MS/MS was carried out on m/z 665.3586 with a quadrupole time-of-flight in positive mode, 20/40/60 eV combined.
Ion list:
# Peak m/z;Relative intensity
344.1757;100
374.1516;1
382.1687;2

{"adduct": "[2M+Na]+", "neutral_mass": "321.1853", "formula": "C17H24FN3O2"}
